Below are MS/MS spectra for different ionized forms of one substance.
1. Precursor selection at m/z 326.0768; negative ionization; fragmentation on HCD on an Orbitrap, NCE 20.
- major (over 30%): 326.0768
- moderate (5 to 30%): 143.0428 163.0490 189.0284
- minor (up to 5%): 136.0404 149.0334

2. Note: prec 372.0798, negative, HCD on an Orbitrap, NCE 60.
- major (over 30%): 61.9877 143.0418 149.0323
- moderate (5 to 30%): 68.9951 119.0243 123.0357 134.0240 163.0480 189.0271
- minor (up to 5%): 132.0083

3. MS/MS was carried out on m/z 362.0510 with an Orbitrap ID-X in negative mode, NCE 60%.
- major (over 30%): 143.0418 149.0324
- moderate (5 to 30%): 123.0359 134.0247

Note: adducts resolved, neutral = 327.0841 from 326.0768 as [M-H]-, 327.0816 from 372.0798 as [M+HCOO]-, 327.0816 from 362.0510 as [M+Cl]-.
Question: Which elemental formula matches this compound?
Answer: C14H12F3N3O3
Question: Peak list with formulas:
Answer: from the [M+Cl]- precursor, 149.0324 C5H4F3N2-; 143.0418 C6H5F2N2-; 134.0247 C7H4NO2-; 123.0359 C6H4FN2-
Question: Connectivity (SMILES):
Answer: Cc1cc(C(F)(F)F)nn1CC(=O)Nc1ccc2c(c1)OCO2
